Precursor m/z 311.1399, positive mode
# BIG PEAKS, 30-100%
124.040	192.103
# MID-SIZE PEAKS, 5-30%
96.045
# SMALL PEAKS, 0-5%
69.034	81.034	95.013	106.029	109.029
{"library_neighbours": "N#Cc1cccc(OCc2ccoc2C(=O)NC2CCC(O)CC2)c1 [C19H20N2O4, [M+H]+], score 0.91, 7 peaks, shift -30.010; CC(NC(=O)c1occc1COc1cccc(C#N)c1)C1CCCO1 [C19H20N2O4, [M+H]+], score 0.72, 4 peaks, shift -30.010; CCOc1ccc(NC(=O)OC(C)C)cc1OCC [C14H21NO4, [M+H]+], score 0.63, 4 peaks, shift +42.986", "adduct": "[M+H]+", "candidate_formulas": "C11H24ClN4O2P (+0.3 ppm), C18H18N2O3 (+2.8 ppm), C15H22ClF3O (+4.8 ppm); 39 CHNOPSFCl formulas within 10 ppm", "formula": "C18H18N2O3", "fragments": "192.103 C11H14NO2+, 124.040 C6H6NO2+, 96.045 C5H6NO+", "smiles": "C1CCC(NC(=O)c2occc2COc2cccc(C#N)c2)C1", "instrument": "Bruker timsTOF Pro 2", "collision_energy": "stepped 20/40/60 eV", "ccs": "181.0"}
